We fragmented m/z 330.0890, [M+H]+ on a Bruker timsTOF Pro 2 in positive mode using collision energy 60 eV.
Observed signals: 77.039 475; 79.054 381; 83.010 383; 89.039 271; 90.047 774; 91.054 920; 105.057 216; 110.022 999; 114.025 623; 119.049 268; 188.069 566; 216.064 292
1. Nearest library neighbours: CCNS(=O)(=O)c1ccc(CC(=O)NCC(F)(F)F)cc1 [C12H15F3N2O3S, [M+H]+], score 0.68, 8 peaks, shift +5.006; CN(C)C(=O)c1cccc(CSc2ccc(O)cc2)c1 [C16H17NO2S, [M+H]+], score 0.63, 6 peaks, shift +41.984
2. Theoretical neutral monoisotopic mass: 329.0810
3. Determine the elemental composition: C14H14F3N3OS
4. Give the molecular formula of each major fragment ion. 216.064 C10H9F3NO+; 188.069 C9H9F3N+; 114.025 C4H6N2S+; 110.022 C3H3F3N+; 91.054 C7H7+; 83.010 C2H2F3+; 79.054 C6H7+; 77.039 C6H5+
5. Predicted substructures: amide, thioether, benzene ring, imidazole, trifluoromethyl
6. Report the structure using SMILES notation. Cn1ccnc1SCc1cccc(C(=O)NCC(F)(F)F)c1
